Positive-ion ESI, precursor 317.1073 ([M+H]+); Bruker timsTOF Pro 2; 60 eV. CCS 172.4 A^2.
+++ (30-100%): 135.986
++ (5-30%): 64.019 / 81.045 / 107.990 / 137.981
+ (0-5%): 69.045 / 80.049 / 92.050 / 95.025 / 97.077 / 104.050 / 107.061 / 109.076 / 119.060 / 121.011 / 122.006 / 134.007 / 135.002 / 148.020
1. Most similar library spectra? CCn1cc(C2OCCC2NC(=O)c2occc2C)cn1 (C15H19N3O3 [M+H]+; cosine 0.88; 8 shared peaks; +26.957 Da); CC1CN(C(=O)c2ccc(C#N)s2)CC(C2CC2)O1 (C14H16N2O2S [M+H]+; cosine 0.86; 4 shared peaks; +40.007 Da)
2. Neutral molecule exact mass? 316.0994
3. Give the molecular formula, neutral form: C15H16N4O2S
4. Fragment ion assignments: 135.986 C6H2NOS+, 109.076 C6H9N2+, 107.990 C5H2NS+, 81.045 C4H5N2+, 64.019 C4H2N+
5. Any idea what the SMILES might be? CCn1cc(C2OCCC2NC(=O)c2sccc2C#N)cn1
